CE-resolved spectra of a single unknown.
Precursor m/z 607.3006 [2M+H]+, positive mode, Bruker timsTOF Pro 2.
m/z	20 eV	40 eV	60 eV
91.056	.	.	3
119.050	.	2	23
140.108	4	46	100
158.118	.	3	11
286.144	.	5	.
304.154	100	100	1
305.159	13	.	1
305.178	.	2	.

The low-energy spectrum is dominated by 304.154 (C17H22NO4+), the high-energy spectrum by 140.108 (C8H14NO+).
- Assign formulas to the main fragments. 304.154 C17H22NO4+; 158.118 C8H16NO2+; 140.108 C8H14NO+; 119.050 C8H7O+
- Formula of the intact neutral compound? C17H21NO4
- Molecular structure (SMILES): O=C(O)CCC1CCCCN1C(=O)C1COc2ccccc21
